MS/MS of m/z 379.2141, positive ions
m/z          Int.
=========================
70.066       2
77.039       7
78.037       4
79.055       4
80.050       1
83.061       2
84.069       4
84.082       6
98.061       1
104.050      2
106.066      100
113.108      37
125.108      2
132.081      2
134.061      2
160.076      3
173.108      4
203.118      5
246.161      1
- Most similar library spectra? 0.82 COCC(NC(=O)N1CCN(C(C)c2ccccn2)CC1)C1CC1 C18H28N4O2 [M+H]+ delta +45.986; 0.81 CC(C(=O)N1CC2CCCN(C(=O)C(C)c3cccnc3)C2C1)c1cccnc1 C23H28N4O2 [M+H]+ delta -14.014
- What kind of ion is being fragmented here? [M+H]+
- What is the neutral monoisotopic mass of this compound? 378.2056
- Candidate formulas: C22H26N4O2 (+3.3 ppm), C17H24F2N8 (-6.3 ppm), C17H35N2O3PS (-10.0 ppm); 50 CHNOPSFCl formulas within 10 ppm
- Elemental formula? C22H26N4O2
- Any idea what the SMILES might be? c1cc(CCC(=O)N2CCN(C3CCN(c4ccccc4)C3=O)CC2)ccn1
- Instrument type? Bruker timsTOF Pro 2
- Which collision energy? 60 eV
- Collision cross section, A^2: 182.7
